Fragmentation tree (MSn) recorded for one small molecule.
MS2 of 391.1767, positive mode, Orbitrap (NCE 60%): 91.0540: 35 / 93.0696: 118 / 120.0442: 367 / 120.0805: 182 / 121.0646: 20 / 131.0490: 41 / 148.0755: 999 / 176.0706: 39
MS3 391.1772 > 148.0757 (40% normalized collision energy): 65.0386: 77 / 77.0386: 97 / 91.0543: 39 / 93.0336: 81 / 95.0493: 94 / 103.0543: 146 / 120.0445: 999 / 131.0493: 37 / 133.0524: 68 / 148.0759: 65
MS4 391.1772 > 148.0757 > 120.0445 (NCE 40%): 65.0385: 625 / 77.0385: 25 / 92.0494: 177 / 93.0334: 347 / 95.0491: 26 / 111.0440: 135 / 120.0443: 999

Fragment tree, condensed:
C22H23N4O3+ -(C13H13N3O2)-> C9H10NO+ -(C2H4)-> C7H6NO+
{"adduct": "[M+H]+", "formula": "C22H22N4O3", "smiles": "n1(Cc2ccccc2CNC(=O)CN2C(=O)C(C)Oc3ccccc32)ccnc1"}
